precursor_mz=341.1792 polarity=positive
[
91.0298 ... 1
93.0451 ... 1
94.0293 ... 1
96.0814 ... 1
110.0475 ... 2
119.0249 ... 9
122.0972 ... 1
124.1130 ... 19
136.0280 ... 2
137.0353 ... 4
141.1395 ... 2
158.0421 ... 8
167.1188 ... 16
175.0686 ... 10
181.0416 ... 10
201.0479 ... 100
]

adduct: [M+H]+
formula: C16H22F2N4O2
name: 1-(1-cyclopropylpiperidin-4-yl)-3-[6-(2,2-difluoroethoxy)pyridin-2-yl]urea
smiles: O=C(Nc1cccc(OCC(F)F)n1)NC1CCN(C2CC2)CC1
instrument: Bruker timsTOF Pro 2
collision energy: 40 eV
ccs: 175.2
